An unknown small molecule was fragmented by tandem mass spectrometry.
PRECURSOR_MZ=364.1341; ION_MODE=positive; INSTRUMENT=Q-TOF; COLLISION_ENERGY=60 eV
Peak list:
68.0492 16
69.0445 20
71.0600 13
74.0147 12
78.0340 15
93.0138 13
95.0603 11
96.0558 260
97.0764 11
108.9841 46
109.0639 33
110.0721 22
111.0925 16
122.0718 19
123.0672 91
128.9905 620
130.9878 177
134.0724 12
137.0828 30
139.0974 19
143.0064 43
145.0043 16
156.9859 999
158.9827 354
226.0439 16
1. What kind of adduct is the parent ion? [M+H]+
2. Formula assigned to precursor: C17H20ClFN5O+
3. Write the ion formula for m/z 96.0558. C4H6N3+
4. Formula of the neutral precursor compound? C17H19ClFN5O
5. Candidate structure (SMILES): CN(Cc1nccc(N)n1)C1CCN(C(=O)c2ccc(F)c(Cl)c2)C1
